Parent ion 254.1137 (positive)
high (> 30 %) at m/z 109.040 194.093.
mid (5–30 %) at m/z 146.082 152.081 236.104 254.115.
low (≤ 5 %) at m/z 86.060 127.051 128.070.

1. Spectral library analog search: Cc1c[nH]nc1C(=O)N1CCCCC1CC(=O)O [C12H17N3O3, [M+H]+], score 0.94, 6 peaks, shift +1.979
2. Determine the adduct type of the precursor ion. [M+H]+
3. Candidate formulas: C11H15N3O4 (+0.7 ppm), C10H20ClNO4 (-6.6 ppm), C9H20FN3S2 (-7.3 ppm), C10H18F2NO2P (+8.3 ppm); 14 CHNOPSFCl formulas within 10 ppm
4. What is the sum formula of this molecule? C11H15N3O4
5. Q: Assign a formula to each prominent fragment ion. 236.104 C11H14N3O3+; 194.093 C9H12N3O2+; 152.081 C7H10N3O+; 146.082 C6H12NO3+; 109.040 C5H5N2O+
6. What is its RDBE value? 6
7. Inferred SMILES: Cc1cn[nH]c1C(=O)N1CCOCC1CC(=O)O
8. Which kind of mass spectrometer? Bruker timsTOF Pro 2
9. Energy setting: 20 eV
10. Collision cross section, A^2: 152.0
